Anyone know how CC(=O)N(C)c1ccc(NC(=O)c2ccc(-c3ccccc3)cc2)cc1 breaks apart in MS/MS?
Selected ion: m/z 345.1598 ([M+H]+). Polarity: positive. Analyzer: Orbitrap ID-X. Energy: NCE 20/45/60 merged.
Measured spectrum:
- abundant (above 30% of base peak): 153.0695 [C12H9+]	181.0646 [C13H9O+]	345.1594 [C22H21N2O2+]
- less abundant (5-30%): 121.0757 [C7H9N2+]	152.0617 [C12H8+]
- low abundance (below 5%): 155.0852 [C12H11+]	163.0865 [C9H11N2O+]	171.0802
